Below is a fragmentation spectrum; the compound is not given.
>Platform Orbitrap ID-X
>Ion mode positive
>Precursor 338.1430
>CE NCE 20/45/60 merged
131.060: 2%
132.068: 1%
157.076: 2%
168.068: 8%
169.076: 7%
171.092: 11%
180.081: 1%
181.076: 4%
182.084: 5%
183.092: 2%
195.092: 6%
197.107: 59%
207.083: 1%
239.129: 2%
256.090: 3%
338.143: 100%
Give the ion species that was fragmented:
[M+H]+
Molecular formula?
C18H19N5S
Q: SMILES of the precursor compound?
c1cnc2nc(C3CCN(c4nnc(C5CC5)s4)CC3)ccc2c1
